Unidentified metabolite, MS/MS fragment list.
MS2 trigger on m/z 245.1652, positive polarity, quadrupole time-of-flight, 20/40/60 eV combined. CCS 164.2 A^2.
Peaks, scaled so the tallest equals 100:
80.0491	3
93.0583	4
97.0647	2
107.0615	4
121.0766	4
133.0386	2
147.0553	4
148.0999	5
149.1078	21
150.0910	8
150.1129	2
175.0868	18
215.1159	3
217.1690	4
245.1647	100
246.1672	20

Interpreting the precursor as [M+H-NH3]+ gives M = 245.1652 + 16.0193, i.e. 261.1845 Da.
Mass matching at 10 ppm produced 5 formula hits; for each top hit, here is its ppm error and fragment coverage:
C15H23N3O +1.4 ppm, 79%
C13H28NO2P -5.0 ppm, 52%
C14H28ClNO -5.6 ppm, 52%
C8H20FN9 +7.3 ppm, 75%
m/z 217.1690 is explained by C15H23N3O as C14H21N2+; no subformula of C8H20FN9 matches it.
Taking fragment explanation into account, C15H23N3O ranks highest (+1.4 ppm; RDBE 6).
Candidate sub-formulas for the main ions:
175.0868 C10H11N2O+, loss of C5H10
149.1078 C9H13N2+, loss of C6H8O
148.0999 C9H12N2+, loss of C6H9O
107.0615 C6H7N2+, loss of C9H14O
93.0583 C6H7N+, loss of C9H14NO
Fragment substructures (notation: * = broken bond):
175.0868 *C(=O)Nc1cnc2c(c1)CCCC2
149.1078 *Nc1cnc2c(c1)CCCC2
148.0999 *Nc1cnc2c(c1)CCCC2
Structure: CCCC(C)(N)C(=O)Nc1cnc2c(c1)CCCC2 (C15H23N3O).
